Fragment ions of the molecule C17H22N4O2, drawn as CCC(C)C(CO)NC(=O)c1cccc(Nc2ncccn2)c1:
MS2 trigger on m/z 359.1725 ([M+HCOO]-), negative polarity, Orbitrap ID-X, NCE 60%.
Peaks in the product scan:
41.998,68
44.998,999
170.071,83
198.066,21
254.080,33
283.155,24
311.150,21
